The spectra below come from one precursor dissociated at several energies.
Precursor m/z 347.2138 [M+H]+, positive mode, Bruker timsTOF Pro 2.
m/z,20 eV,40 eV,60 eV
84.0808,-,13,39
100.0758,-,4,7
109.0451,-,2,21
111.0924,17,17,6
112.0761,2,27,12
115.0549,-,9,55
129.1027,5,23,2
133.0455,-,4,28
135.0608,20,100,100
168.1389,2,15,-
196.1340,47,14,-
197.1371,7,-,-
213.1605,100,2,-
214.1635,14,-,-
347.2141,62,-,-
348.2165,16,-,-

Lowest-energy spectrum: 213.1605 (C11H21N2O2+) on top. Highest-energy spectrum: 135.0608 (C9H8F+) on top.
fragments: 213.1605 C11H21N2O2+, 196.1340 C11H18NO2+, 168.1389 C10H18NO+, 135.0608 C9H8F+, 133.0455 C9H6F+, 129.1027 C6H13N2O+, 112.0761 C6H10NO+, 111.0924 C6H11N2+
formula: C20H27FN2O2
smiles: O=C(N1CCCC(C(=O)NC2CCc3c(F)cccc32)C1)C(C)(C)C
